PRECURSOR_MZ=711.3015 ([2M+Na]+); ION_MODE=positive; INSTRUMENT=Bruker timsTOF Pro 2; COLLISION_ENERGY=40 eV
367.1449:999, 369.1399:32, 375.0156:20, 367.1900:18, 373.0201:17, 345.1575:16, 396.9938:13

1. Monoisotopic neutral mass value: 344.1558
2. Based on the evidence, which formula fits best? C19H24N2O2S
3. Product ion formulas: 367.1449 C19H24N2NaO2S+
